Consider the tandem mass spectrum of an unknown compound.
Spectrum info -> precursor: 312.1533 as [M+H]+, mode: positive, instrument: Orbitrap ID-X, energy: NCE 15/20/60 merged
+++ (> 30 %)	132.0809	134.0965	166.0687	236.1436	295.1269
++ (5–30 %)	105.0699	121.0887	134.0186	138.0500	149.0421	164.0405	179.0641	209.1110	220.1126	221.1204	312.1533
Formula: C18H21N3S
Groups: aniline nitrogen, benzene ring
Smiles: CCC1(c2ccccc2)NC(=S)N(c2ccc(C)c(C)c2)N1
